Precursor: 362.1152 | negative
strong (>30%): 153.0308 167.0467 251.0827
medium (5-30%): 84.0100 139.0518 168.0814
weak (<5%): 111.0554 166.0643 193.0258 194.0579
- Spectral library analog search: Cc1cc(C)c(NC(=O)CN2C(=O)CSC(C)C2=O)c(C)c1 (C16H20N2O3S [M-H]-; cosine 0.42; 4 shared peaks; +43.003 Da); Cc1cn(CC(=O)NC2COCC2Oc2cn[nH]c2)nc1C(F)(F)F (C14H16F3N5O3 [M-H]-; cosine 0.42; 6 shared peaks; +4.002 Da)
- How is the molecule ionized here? [M-H]-
- Formulas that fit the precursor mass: C20H17N3O4 (+1.6 ppm), C12H22Cl2F3N5 (+5.6 ppm), C12H24ClF2N3O3S (+8.2 ppm), C17H27ClFNS2 (-9.0 ppm); 100 CHNOPSFCl formulas within 10 ppm
- MolecularFormula: C20H17N3O4
- Exercise: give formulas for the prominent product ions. 251.0827 C15H11N2O2-; 167.0467 C7H7N2O3-; 153.0308 C6H5N2O3-
- Can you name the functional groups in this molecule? amide; imide; urea; benzene ring
- Translate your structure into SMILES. O=C(CN1C(=O)C(=O)N(C2CC2)C1=O)Nc1ccccc1-c1ccccc1
- Instrument: Bruker timsTOF Pro 2
- CE: 40 eV
- CCS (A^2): 178.3
